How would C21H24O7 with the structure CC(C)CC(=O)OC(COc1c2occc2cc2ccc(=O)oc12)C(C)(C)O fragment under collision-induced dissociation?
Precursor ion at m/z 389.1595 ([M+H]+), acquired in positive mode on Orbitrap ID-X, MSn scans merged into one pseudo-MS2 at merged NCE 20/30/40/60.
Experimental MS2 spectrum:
89.0385 Th / 59
91.0542 Th / 22
115.0543 Th / 19
145.0285 Th / 28
147.0441 Th / 59
171.0443 Th / 19
173.0236 Th / 68
199.0392 Th / 25
201.0185 Th / 33
203.0341 Th / 100
227.0706 Th / 50
269.0813 Th / 86
